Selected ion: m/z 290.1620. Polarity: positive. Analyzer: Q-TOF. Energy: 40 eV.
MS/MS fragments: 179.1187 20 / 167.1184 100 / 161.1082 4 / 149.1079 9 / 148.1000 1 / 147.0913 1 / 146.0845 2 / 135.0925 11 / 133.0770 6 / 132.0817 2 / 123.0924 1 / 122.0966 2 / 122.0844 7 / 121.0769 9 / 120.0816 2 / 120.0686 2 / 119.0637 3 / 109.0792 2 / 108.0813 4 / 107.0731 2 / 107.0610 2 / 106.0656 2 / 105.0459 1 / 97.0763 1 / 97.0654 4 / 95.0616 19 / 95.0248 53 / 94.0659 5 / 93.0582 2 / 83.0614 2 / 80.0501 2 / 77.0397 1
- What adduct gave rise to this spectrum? [M+H]+
- Molecular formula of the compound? C14H19N5O2
- Identify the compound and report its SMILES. Cn1nccc1C1OCCCC1CNC(=O)c1cn[nH]c1
